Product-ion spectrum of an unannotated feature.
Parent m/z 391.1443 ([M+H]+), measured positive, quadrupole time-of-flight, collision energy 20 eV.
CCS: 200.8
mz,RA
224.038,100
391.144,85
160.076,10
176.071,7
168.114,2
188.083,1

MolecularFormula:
C18H22N4O4S
SMILES:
CC1(C)C(=O)Nc2ccc(S(=O)(=O)Nc3nnc(CC4CCCC4)o3)cc21
